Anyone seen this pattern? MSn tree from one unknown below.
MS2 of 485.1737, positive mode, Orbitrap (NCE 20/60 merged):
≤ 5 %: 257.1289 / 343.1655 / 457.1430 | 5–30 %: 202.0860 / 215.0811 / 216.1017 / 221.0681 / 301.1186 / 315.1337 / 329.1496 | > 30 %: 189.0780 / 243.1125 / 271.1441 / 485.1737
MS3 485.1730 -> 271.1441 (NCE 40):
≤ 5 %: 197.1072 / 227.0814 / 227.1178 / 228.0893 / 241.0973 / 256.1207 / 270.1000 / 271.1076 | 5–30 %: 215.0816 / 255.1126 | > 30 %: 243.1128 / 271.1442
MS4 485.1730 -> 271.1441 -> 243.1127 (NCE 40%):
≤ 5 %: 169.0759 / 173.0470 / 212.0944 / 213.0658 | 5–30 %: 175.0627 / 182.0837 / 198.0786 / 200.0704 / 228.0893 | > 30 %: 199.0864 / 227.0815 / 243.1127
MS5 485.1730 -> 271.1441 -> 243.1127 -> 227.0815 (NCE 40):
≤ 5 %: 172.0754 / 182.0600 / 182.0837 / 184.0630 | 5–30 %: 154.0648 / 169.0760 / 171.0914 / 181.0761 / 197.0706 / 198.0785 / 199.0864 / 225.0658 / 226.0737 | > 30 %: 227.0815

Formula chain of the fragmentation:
C25H29N2O6S+ -(C9H10O4S)-> C16H19N2O2+ -(C2H4)-> C14H15N2O2+ -(CH4)-> C13H11N2O2+
1. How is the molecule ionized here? [M+H]+
2. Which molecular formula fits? C25H28N2O6S
3. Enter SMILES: CCOC(=O)C1CCCN(c2c(S(=O)(=O)c3ccccc3)cnc3cc(OC)c(OC)cc23)C1
4. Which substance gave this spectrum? ethyl 1-[3-(benzenesulfonyl)-6,7-dimethoxyquinolin-4-yl]piperidine-3-carboxylate
